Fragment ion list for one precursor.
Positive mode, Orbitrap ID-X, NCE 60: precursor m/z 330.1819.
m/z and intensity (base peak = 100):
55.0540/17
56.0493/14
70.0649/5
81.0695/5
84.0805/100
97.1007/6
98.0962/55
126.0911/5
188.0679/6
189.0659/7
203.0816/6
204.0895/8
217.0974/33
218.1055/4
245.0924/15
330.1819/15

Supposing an [M+H]+ ion, M works out to 330.1819 - 1.0073 = 329.1746 Da.
5 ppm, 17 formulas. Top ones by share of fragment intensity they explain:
C11H23N9OS 0.0 ppm, 98%
C18H23N3O3 +2.1 ppm, 98%
C14H27F3NO2P +4.5 ppm, 96%
C13H24ClN7O +4.7 ppm, 98%
Rather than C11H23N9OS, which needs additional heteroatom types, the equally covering C18H23N3O3 is selected (+2.1 ppm, RDBE 9).
Peak-by-peak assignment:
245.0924 C13H13N2O3+, loss of piperidine (C5H11N)
217.0974 C12H13N2O2+, loss of C6H11NO
204.0895 C11H12N2O2+, loss of C7H12NO
203.0816 C11H11N2O2+, loss of C7H13NO
189.0659 C10H9N2O2+, loss of C8H15NO
98.0962 C6H12N+, loss of C12H12N2O3
84.0805 C5H10N+, loss of C13H14N2O3; tetrahydropyridinium (piperidine type)
56.0493 C3H6N+, loss of C15H18N2O3
55.0540 C4H7+, loss of C14H17N3O3
This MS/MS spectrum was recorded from N1(C(=O)Cn2c(CC)nc3cc4c(cc32)OCCO4)CCCCC1, which has the formula C18H23N3O3.
